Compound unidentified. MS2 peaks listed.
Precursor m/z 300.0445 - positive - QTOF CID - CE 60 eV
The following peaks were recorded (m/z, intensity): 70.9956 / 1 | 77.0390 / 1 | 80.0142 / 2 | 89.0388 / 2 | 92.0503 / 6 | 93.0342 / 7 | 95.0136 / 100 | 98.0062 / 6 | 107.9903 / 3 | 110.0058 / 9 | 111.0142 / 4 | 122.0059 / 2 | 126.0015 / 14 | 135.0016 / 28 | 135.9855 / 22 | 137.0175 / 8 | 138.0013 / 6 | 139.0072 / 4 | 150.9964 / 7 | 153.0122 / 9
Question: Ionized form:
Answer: [M+H]+
Question: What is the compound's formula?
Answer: C14H9N3O3S
Question: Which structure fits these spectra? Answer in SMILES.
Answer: o1cccc1-c1cc(Cn2cnc3ccsc3c2=O)no1
Question: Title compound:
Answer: 3-{[5-(furan-2-yl)-1,2-oxazol-3-yl]methyl}-3H,4H-thieno[3,2-d]pyrimidin-4-one
